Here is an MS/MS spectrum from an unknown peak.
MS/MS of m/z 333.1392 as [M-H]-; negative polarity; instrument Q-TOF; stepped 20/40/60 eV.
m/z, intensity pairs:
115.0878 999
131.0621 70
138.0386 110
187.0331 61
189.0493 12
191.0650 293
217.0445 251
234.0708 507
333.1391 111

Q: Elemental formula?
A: C16H22N4O2S
Q: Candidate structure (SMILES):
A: Cc1cc(C)c(C#N)c(SC(C)C(=O)NC(=O)NCC(C)C)n1
